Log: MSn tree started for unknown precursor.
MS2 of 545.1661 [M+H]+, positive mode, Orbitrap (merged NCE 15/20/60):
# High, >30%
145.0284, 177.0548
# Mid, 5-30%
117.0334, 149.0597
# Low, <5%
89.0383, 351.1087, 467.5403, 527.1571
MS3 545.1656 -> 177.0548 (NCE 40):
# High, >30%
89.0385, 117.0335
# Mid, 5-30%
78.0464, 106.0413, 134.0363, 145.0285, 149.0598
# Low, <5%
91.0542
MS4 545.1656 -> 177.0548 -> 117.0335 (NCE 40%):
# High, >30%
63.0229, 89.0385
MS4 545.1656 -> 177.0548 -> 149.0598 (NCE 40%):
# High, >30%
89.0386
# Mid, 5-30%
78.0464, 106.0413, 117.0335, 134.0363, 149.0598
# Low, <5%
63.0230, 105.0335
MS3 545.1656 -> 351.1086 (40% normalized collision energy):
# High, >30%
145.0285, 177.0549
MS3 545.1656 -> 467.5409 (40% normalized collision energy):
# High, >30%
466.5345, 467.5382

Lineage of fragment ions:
C27H29O12+ -(C17H20O9)-> C10H9O3+ -(C2H4O2)-> C8H5O+
C27H29O12+ -(C17H20O9)-> C10H9O3+ -(CO)-> C9H9O2+
C27H29O12+ -(C10H10O4)-> C17H19O8+
formula	C27H28O12
class	Alcohols and polyols
smiles	COc1cc(C=CC(=O)OC2CC(O)(C(=O)O)CC(O)C2OC(=O)C=Cc2ccc(O)c(OC)c2)ccc1O
name	4,5-Diferuloylquinic acid
